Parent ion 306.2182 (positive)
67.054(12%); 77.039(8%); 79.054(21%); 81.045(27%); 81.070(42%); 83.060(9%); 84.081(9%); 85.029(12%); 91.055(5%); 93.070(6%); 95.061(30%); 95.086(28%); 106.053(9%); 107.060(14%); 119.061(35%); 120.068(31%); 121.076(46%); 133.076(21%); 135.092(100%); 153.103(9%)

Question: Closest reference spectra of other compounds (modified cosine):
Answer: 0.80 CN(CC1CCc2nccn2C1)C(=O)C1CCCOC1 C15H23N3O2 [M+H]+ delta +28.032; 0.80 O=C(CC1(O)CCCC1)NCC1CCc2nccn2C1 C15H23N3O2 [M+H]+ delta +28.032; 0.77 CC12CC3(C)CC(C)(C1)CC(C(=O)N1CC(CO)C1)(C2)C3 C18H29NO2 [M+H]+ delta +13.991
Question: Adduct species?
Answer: [M+H]+
Question: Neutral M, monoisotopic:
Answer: 305.2103
Question: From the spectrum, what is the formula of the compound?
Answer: C17H27N3O2
Question: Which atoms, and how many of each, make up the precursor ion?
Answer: C17H28N3O2+
Question: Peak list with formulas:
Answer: 135.092 C8H11N2+, 121.076 C7H9N2+, 81.070 C6H9+
Question: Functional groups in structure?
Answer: amide; imidazole
Question: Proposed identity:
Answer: N-({5H,6H,7H,8H-imidazo[1,2-a]pyridin-6-yl}methyl)-N-methyl-3-(5-methyloxolan-2-yl)propanamide
Question: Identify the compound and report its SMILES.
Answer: C1CC(CN(C)C(=O)CCC2CCC(C)O2)Cn2ccnc21
Question: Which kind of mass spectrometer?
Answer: Bruker timsTOF Pro 2
Question: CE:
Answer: 60 eV
Question: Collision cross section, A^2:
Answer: 169.3
